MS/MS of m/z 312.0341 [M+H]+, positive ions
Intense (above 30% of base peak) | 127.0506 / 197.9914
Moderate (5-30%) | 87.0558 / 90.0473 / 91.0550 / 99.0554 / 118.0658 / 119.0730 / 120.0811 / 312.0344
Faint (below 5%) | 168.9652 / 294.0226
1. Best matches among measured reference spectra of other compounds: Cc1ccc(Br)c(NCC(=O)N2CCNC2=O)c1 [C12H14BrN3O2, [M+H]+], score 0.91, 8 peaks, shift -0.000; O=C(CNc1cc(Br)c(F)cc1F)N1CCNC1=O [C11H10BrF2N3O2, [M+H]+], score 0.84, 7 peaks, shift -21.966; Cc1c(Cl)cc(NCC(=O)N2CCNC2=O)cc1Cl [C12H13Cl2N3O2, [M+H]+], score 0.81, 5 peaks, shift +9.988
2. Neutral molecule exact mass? 311.0269
3. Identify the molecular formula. C12H14BrN3O2
4. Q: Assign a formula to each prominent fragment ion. 197.9914 C8H9BrN+, 127.0506 C5H7N2O2+, 120.0811 C8H10N+, 119.0730 C8H9N+, 118.0658 C8H8N+, 91.0550 C7H7+, 90.0473 C7H6+, 87.0558 C3H7N2O+
5. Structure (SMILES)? Cc1cc(NCC(=O)N2CCNC2=O)ccc1Br
6. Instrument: Bruker timsTOF Pro 2
7. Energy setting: stepped 20/40/60 eV
8. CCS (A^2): 163.7
